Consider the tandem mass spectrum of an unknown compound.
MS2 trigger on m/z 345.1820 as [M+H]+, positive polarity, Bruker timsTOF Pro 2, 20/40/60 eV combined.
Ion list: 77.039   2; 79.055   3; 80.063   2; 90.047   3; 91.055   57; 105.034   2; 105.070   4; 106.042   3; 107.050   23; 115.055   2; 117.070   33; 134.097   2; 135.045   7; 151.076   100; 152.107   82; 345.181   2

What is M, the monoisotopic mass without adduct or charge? 344.1736. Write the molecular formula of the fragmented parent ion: C19H25N2O4+. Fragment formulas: 152.107 C9H14NO+; 151.076 C9H11O2+; 135.045 C8H7O2+; 117.070 C9H9+; 107.050 C7H7O+; 106.042 C7H6O+; 105.070 C8H9+; 91.055 C7H7+. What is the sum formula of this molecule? C19H24N2O4. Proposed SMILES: COc1ccc(CNC(=O)NC(CO)Cc2ccccc2)cc1OC.
